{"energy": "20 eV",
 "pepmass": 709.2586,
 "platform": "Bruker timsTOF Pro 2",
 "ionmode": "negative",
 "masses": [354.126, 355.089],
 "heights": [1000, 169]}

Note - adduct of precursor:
[2M-H]-
Suggest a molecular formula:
C19H18FN3O3
Key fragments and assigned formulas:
354.126 C19H17FN3O3-
